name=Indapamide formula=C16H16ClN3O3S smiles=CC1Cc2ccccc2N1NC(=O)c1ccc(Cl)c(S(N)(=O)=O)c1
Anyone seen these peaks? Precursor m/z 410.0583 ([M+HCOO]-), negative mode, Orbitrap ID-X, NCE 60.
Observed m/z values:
intense (> 30 %): m/z 188.965
moderate (5–30 %): m/z 214.968, 148.028, 132.033, 131.025, 126.011, 105.022, 79.981, 78.973, 77.965, 63.962, 41.998
